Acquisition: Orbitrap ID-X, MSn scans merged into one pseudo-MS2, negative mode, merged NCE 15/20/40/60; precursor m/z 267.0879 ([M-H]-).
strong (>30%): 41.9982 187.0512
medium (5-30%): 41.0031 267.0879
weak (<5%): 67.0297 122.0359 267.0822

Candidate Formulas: C11H16ClF3N2 (-0.9 ppm), C14H20OS2 (-1.4 ppm), C13H16O6 (+1.8 ppm), C11H18F2O3S (+2.6 ppm), C14H12N4O2 (-3.2 ppm); 10 CHNOPSFCl formulas within 5 ppm
Formula: C14H12N4O2
Fragments: 187.0512 C10H7N2O2-, 41.9982 CNO-, 41.0031 C2HO-
Groups: amide; benzene ring; imidazole
Smiles: c1ncc(CNC(=O)c2cc(-c3ccccc3)no2)[nH]1
